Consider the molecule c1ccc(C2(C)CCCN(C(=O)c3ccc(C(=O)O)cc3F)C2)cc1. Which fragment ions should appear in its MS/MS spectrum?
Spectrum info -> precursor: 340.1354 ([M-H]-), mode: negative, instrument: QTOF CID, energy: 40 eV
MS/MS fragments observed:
# <5%
158.0610 [C10H8NO-]; 130.0296 [C8H4NO-]; 248.1081 [C17H14NO-]
# 5-30%
296.1464 [C19H19FNO-]; 198.0930 [C10H13FNO2-]
# >30%
276.1399 [C19H18NO-]; 261.1166
CCS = 191.0
